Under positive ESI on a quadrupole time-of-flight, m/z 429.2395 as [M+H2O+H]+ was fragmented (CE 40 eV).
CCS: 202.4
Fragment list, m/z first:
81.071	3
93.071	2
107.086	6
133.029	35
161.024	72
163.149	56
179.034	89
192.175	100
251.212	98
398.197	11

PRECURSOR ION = C24H33N2O5+
FORMULA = C24H30N2O4
RDBE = 11
NAME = N-methyl-2-{N-[(3-methyladamantan-1-yl)methyl]-1-(2-oxo-2,3-dihydro-1-benzofuran-7-yl)formamido}acetamide
SMILES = CNC(=O)CN(CC12CC3CC(CC(C)(C3)C1)C2)C(=O)c1cccc2c1OC(=O)C2
